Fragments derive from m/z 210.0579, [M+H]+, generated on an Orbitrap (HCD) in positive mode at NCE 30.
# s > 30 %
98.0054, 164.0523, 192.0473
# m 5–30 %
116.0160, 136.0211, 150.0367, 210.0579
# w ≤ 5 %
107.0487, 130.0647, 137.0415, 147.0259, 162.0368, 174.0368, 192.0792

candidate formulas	C10H11NO2S (-2.0 ppm), C5H12ClN5S (+2.1 ppm), C7H9F2NO4 (+3.2 ppm), C8H5F2N5 (-3.2 ppm)
formula	C10H11NO2S
fragments	192.0473 C10H10NOS+; 164.0523 C9H10NS+; 98.0054 C4H4NS+
smiles	C12(c3cscn3)CCC(C1)C2C(=O)O
